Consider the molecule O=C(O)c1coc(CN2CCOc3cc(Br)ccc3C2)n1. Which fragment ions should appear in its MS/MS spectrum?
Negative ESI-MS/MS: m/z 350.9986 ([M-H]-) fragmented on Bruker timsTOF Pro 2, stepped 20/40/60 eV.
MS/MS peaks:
major (over 30%)	123.0560 307.0090 350.9977 97.0412
moderate (5 to 30%)	78.9193 82.0303 184.9595
minor (up to 5%)	170.9466
Ion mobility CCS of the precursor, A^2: 180.7
